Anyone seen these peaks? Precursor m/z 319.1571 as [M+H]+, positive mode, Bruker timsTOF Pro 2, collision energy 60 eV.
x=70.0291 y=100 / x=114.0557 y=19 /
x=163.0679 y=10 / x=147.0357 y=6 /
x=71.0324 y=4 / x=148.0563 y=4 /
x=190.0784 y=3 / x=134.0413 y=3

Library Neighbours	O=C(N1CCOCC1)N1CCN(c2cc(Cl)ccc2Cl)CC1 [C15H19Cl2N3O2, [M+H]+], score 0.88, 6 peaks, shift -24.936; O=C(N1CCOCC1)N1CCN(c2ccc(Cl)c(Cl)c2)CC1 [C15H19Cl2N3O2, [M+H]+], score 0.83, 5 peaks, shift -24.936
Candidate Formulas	C9H19FN10S (-0.2 ppm), C16H19FN4O2 (+1.9 ppm), C16H28ClO2P (-5.4 ppm), C17H28Cl2O (-6.0 ppm); 37 CHNOPSFCl formulas within 10 ppm
Formula	C16H19FN4O2
Precursor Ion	C16H20FN4O2+
Fragments	163.0679 C9H8FN2+, 114.0557 C5H8NO2+, 70.0291 C3H4NO+
Rdbe	9
Smiles	C1COCCN1C(=O)N1CCN(c2cccc(F)c2C#N)CC1
